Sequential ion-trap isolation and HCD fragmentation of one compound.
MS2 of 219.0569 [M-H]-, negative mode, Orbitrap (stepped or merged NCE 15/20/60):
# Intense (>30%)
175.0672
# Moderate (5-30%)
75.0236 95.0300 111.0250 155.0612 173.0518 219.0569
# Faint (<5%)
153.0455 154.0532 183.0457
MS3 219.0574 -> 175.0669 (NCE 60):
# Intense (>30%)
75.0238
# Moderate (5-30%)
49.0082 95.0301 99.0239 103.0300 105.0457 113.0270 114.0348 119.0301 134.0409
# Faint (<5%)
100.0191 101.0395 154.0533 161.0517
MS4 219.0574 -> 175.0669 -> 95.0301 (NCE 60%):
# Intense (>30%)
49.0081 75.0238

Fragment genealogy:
C11H8FN2O2- -(CO2)-> C10H8FN2- -(C4H4N2)-> C6H4F-
{"formula": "C11H9FN2O2", "smiles": "Cn1cncc1-c1cc(F)ccc1C(=O)O"}
